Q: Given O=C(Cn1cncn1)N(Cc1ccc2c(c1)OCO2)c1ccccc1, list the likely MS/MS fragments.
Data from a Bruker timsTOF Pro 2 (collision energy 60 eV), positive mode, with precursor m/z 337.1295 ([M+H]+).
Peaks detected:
large (> 30 %) at m/z 135.045, 77.039.
medium (5–30 %) at m/z 106.066, 105.034, 82.040, 79.055.
small (≤ 5 %) at m/z 91.055, 83.048.
CCS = 185.1
